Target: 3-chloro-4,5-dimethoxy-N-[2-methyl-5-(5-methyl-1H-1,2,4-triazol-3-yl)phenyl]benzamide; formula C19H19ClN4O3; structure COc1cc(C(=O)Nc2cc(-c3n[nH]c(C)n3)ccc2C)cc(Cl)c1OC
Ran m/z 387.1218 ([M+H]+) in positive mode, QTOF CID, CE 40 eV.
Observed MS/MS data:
HIGH | 199.0164
MID | 155.9984 166.9901 171.0215 172.0880 185.0010 187.0985 188.1069 215.0938 343.0972 357.0764 371.0919 387.1232
LOW | 154.9907 158.0141 182.9851
CCS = 202.3
